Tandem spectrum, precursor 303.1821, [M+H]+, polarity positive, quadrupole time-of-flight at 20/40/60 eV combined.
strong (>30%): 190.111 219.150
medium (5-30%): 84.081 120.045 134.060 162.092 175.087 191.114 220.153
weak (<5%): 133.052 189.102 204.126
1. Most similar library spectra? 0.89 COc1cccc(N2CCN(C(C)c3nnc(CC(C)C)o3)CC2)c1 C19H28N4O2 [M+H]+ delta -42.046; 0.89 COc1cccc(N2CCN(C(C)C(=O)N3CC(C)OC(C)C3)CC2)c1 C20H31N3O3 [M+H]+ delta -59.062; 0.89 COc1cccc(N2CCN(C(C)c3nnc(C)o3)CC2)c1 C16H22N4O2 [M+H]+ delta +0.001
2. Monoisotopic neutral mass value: 302.1743
3. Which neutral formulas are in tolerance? C16H22N4O2 (+1.8 ppm), C13H26N4O2S (-9.3 ppm), C14H21F3N4 (+9.9 ppm); 16 CHNOPSFCl formulas within 10 ppm
4. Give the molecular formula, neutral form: C16H22N4O2
5. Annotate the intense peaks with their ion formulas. 219.150 C13H19N2O+; 190.111 C11H14N2O+; 175.087 C10H11N2O+; 134.060 C8H8NO+; 84.081 C5H10N+
6. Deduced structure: COc1ccccc1N1CCN(C(C)c2nnc(C)o2)CC1
